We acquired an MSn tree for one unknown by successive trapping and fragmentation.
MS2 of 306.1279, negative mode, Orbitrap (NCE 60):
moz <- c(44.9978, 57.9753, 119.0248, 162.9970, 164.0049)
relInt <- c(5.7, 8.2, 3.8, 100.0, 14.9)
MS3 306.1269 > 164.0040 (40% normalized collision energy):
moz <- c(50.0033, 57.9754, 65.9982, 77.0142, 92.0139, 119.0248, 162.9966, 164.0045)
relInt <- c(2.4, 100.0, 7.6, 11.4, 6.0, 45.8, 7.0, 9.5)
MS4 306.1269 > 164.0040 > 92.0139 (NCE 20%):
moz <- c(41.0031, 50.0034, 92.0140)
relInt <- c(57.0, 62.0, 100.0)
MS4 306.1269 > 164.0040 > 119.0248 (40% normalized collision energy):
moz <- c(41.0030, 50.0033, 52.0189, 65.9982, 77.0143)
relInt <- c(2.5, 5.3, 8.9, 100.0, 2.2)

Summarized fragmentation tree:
C15H20N3O2S- -(C8H16NO)-> C7H4N2OS- -(CHS)-> C6H3N2O-
How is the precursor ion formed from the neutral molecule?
[M-H]-
Anyone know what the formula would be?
C15H21N3O2S
What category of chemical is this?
Benzimidazoles
Common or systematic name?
Fabomotizole
Structure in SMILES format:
CCOc1ccc2nc(SCCN3CCOCC3)[nH]c2c1
